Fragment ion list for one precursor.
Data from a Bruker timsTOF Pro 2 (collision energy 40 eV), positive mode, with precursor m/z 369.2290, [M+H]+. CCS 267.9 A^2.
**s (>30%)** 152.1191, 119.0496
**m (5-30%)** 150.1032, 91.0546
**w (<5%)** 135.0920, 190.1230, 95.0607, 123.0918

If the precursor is [M+H]+, then M = 369.2290 - 1.0073 = 368.2217 Da.
Taking C21H28N4O2 from the 41 candidates at 10 ppm (+1.4 ppm error, RDBE 10).
Formulas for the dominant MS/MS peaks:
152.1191 C8H14N3+, loss of C13H15NO2
150.1032 C8H12N3+, loss of C13H17NO2
135.0920 C8H11N2+, loss of C13H18N2O2
119.0496 C8H7O+, loss of C13H22N4O
91.0546 C7H7+, loss of C14H22N4O2
Pretty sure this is 2-methyl-N-{3-methyl-1-oxo-1-[4-(1H-pyrazol-5-yl)piperidin-1-yl]butan-2-yl}benzamide, C21H28N4O2, SMILES Cc1ccccc1C(=O)NC(C(=O)N1CCC(c2ccn[nH]2)CC1)C(C)C.
Note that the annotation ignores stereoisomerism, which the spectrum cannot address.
